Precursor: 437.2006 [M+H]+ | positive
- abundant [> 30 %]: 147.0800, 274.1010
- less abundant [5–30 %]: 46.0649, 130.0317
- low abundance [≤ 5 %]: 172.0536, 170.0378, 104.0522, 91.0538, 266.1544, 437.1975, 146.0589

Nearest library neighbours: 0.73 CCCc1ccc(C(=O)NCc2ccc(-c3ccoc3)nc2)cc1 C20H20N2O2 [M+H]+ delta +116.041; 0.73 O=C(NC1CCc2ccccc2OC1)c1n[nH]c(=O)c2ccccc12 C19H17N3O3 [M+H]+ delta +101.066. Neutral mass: 436.1933. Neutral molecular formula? C24H28N4O2S. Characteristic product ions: 91.0538 = benzyl/tropylium. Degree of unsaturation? 13. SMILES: CC(C)c1ccc(C(=O)NC(Cc2ccccc2)c2nnc(N3CCSCC3)o2)cc1. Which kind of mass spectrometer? Orbitrap ID-X. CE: 30% (normalized).
